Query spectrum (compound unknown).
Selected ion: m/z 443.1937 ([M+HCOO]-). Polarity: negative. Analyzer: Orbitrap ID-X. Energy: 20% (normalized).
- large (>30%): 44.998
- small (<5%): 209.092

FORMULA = C21H26N4O4
GROUPS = methoxy; urea; benzene ring; furan; pyrazole
SMILES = COc1ccc(CNC(=O)NCC(c2ccco2)n2nc(C)cc2C)cc1OC
